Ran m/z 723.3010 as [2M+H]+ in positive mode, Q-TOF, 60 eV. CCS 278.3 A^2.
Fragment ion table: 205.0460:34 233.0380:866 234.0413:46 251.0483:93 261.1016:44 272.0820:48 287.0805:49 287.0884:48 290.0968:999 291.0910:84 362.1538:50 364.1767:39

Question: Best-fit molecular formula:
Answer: C18H23N3O3S
Question: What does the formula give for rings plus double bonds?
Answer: 9
Question: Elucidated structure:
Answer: COc1ccc(Nc2nc(C(=O)N3CC(C)OCC3(C)C)cs2)cc1
